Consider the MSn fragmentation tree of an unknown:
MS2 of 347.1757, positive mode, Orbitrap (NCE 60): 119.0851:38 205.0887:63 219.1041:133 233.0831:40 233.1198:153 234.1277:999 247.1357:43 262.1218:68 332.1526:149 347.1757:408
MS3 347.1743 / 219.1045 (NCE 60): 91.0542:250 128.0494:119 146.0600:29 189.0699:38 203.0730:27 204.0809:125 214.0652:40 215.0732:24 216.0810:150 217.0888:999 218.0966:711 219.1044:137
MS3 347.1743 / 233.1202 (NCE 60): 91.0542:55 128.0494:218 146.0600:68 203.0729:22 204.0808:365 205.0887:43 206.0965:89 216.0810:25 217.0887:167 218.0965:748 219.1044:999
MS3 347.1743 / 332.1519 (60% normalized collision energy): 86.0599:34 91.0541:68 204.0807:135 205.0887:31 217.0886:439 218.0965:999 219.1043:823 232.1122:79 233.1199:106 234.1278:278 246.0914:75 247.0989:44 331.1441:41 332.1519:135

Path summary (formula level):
C22H23N2O2+, minus C6H10NO2 gives C16H13N+
C22H23N2O2+, minus C5H8NO2 gives C17H15N+
C22H23N2O2+, minus CH3 gives C21H20N2O2+
{"adduct": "[M+H]+", "formula": "C22H22N2O2", "smiles": "c12ccccc1nc(-c1ccc(CC)cc1)cc2C(=O)N1CCOCC1"}
